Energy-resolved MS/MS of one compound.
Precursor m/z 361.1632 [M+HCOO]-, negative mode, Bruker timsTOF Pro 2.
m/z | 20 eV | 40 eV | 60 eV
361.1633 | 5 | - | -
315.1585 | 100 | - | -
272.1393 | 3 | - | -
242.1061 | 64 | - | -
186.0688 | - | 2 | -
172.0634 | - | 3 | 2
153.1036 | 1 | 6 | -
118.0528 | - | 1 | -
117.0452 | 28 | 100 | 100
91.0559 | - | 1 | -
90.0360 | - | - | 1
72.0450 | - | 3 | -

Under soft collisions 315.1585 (C15H19N6O2-) leads; under hard collisions 117.0452 (C7H5N2-) leads.
1. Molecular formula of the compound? C15H20N6O2
2. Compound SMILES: CNC(=O)CC1(O)CCCN(c2nnnn2-c2ccccc2)C1
